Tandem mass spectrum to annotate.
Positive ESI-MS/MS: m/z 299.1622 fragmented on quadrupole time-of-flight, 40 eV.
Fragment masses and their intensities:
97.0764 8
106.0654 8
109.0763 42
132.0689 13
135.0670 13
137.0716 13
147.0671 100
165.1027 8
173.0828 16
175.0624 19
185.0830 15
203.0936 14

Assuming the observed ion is [M+H]+, M is 299.1622 - 1.0073 = 298.1549 Da.
30 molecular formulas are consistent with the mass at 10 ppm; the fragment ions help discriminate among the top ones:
C12H19FN6O2 -1.4 ppm, 76%
C15H18N6O +2.4 ppm, 100%
C13H23N4O2P -3.1 ppm, 76%
Record: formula C15H18N6O; mass accuracy +2.4 ppm; RDBE 10; chosen by fragment support.
Major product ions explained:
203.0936 C10H11N4O+, loss of C5H8N2
185.0830 C10H9N4+, loss of C5H10N2O
175.0624 C8H7N4O+, loss of C7H12N2
173.0828 C9H9N4+, loss of C6H10N2O
147.0671 C7H7N4+, loss of C8H12N2O
135.0670 C6H7N4+, loss of C9H12N2O
109.0763 C6H9N2+, loss of C9H10N4O
Solution: 2-{[(2R,3S)-2-(1,3-dimethyl-1H-pyrazol-4-yl)oxolan-3-yl]amino}-6-methylpyrimidine-4-carbonitrile (C15H18N6O), SMILES Cc1cc(C#N)nc(NC2CCOC2c2cn(C)nc2C)n1.
